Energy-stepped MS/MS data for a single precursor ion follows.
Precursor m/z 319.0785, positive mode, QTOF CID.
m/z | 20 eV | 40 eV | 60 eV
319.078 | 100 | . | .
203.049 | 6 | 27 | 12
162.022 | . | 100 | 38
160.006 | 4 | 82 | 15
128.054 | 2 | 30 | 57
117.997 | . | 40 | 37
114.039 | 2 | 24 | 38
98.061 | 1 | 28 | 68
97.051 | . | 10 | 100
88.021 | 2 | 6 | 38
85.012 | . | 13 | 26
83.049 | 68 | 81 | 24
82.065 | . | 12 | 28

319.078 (C12H19N2O4S2+) is most intense at low collision energy but is overtaken by 97.051 (C5H7NO+) at high collision energy.
ADDUCT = [M+H]+
FRAGMENTS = 203.049 C7H11N2O3S+; 162.022 C5H8NO3S+; 160.006 C5H6NO3S+; 128.054 C6H10NS+; 117.997 C3H4NO2S+; 114.039 C5H8NS+; 98.061 C5H8NO+; 97.051 C5H7NO+
FORMULA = C12H18N2O4S2
SMILES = N1(S(=O)(=O)c2c(C)noc2C)CCSC2COCCC21
